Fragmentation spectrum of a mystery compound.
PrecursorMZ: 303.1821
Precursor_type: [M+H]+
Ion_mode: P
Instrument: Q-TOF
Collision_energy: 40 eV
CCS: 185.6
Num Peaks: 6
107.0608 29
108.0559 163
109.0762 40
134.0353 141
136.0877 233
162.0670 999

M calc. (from [M+H]+): 303.1821 - 1.0073 = 302.1748 Da
With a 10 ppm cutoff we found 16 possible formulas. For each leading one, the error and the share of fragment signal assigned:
C9H22N10S -0.5 ppm, 100%
C16H22N4O2 +1.8 ppm, 100%
C11H23ClN8 +4.6 ppm, 100%
C14H21F3N4 +9.9 ppm, 100%
Coverage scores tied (C16H22N4O2, C9H22N10S); formula set to C16H22N4O2 (+1.8 ppm, RDBE 8).
The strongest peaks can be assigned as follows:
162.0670 C8H8N3O+, loss of C8H15NO
136.0877 C7H10N3+, loss of C9H13NO2
134.0353 C6H4N3O+, loss of C10H19NO
109.0762 C6H9N2+, loss of C10H14N2O2
108.0559 C5H6N3+, loss of C11H17NO2
Substructure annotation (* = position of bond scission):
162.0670 *C(=O)Nc1cnc(C2CC2)nc1
136.0877 *Nc1cnc(C2CC2)nc1
Note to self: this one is O=C(Nc1cnc(C2CC2)nc1)NC1CCOC(C2CC2)C1, C16H22N4O2.
